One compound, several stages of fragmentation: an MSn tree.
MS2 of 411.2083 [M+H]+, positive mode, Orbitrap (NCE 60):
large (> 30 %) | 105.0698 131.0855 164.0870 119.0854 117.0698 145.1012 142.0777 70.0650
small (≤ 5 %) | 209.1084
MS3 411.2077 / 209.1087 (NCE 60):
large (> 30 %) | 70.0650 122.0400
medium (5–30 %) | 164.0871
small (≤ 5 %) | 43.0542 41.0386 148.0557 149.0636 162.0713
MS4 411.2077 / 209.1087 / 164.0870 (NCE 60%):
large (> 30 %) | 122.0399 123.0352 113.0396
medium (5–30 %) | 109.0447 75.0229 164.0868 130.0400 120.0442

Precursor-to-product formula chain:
C24H28FN2O3+, minus C13H14O2 gives C11H14FN2O+, minus CH3NO gives C10H11FN+
formula	C24H27FN2O3
smiles	Cc1ccccc1C1(C(=O)NC2CCCN(c3ccccc3F)C2=O)CCOCC1
